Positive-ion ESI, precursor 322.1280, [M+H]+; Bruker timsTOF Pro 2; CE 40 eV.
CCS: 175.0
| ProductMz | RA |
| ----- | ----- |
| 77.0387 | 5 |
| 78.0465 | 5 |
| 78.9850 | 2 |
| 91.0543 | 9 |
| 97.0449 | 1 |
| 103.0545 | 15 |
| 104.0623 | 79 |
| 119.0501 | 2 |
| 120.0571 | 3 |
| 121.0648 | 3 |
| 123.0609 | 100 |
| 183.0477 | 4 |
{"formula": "C17H20FNO2S", "smiles": "Cc1ccc(CNC(CS(C)(=O)=O)c2ccccc2)cc1F", "name": "[(3-fluoro-4-methylphenyl)methyl](2-methanesulfonyl-1-phenylethyl)amine"}
